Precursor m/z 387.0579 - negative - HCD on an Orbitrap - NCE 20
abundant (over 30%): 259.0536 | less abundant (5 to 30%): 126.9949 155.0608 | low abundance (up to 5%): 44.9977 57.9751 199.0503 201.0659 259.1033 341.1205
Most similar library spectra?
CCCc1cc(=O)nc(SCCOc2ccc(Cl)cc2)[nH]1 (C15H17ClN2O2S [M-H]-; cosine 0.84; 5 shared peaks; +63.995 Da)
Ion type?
[M-H]-
Anyone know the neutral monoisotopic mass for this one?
388.0648
Based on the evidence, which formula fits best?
C19H17ClN2O3S
Report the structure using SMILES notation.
O=c1[nH]c(SCCOc2ccc(Cl)cc2)nc(O)c1Cc1ccccc1
